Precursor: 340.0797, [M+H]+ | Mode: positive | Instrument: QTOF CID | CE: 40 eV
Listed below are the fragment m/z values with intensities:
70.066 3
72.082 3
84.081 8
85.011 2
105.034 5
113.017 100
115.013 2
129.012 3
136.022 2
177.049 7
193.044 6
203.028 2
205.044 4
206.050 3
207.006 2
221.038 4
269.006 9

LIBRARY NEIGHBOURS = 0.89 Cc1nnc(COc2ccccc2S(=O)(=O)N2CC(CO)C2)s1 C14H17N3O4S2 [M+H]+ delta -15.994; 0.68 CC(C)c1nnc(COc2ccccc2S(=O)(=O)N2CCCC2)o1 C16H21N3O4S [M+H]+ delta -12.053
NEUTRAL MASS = 339.0711
FORMULA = C14H17N3O3S2
FRAGMENTS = 269.006 C10H9N2O3S2+, 177.049 C9H9N2S+, 113.017 C4H5N2S+
DIAGNOSTIC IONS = 70.066 = pyrrolinium (proline/pyrrolidine immonium)
GROUPS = sulfonamide, benzene ring, pyrrolidine
SMILES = Cc1nnc(COc2ccccc2S(=O)(=O)N2CCCC2)s1
